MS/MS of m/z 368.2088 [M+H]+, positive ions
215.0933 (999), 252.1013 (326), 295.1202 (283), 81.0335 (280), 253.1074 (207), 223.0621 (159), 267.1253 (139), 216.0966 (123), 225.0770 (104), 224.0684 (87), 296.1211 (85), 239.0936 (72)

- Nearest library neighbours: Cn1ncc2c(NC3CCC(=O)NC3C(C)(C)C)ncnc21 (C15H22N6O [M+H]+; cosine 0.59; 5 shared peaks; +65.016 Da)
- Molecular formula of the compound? C20H25N5O2
- Major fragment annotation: 295.1202 C16H15N4O2+, 252.1013 C16H14NO2+, 215.0933 C11H11N4O+
- Losses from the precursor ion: C4H11N (diethylamine) to 295.1202
- What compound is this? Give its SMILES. CCN(CC)Cc1ccc(C(=O)Nc2cccc(-c3nncn3CC)c2)o1
- Which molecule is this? 5-[(diethylamino)methyl]-N-[3-(4-ethyl-4H-1,2,4-triazol-3-yl)phenyl]furan-2-carboxamide
- Instrument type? Bruker timsTOF Pro 2
- CE: 40 eV
- Collision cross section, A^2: 183.1
